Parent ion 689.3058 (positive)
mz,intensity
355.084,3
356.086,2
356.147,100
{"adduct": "[2M+Na]+", "neutral_mass": "333.1576", "formula": "C18H23NO5", "fragments": "356.147 C18H23NNaO5+", "instrument": "Bruker timsTOF Pro 2", "collision_energy": "stepped 20/40/60 eV", "ccs": "251.6"}
